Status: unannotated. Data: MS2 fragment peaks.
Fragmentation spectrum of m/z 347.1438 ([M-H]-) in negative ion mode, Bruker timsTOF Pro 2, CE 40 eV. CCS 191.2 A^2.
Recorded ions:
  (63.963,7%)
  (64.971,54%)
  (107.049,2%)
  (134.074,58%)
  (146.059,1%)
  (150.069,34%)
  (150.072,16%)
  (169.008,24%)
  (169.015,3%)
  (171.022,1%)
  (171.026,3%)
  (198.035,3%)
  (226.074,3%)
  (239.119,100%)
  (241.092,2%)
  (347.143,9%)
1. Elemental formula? C18H24N2O3S
2. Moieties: sulfonamide, benzene ring, pyridine
3. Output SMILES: CCCOc1ccc(S(=O)(=O)NCc2cccnc2)cc1C(C)C
